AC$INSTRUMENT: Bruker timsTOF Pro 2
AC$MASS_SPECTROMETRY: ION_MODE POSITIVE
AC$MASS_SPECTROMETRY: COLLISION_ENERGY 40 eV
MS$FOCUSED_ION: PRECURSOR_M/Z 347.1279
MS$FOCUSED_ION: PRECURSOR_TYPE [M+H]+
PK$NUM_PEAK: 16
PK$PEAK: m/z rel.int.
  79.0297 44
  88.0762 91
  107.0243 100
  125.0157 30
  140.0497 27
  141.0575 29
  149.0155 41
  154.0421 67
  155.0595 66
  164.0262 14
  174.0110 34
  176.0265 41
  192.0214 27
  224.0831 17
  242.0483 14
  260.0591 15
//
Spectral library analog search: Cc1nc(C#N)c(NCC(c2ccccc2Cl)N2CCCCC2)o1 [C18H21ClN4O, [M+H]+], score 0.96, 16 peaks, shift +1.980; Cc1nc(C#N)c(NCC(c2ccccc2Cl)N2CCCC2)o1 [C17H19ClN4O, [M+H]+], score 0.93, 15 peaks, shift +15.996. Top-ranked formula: C17H19ClN4O2. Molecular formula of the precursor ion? C17H20ClN4O2+. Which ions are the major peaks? 154.0421 C8H9ClN+; 107.0243 C5H3N2O+; 88.0762 C4H10NO+. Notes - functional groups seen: tertiary amine, nitrile, benzene ring, morpholine, aryl chloride. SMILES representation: c1cccc(Cl)c1C(CNc1oc(C)nc1C#N)N1CCOCC1.
